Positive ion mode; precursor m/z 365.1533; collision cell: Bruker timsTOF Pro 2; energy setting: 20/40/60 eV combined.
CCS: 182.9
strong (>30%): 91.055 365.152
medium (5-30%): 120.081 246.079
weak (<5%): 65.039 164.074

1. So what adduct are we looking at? [M+H]+
2. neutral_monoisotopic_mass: 364.1457
3. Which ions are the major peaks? 246.079 C10H16NO4S+; 120.081 C8H10N+; 91.055 C7H7+
4. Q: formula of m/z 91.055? C7H7+
5. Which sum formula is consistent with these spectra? C18H24N2O4S
6. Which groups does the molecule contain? amide; lactam; benzene ring
7. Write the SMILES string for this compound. CC1CCS(=O)(=O)CCN1C(=O)C1CC(=O)N(Cc2ccccc2)C1
8. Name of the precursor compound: 4-(1-benzyl-5-oxopyrrolidine-3-carbonyl)-5-methyl-1lambda6,4-thiazepane-1,1-dione
